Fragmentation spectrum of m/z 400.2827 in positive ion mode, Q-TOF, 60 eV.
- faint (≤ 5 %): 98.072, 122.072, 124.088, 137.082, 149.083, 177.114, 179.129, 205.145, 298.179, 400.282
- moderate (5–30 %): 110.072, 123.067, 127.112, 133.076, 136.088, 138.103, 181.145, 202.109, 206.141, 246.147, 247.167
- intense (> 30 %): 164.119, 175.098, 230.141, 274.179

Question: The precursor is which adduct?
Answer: [M+H]+
Question: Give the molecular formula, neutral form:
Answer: C21H33N7O
Question: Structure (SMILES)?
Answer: CCn1cnnc1C1CCN(c2cc(NC3CCCOC3C(C)C)ncn2)CC1
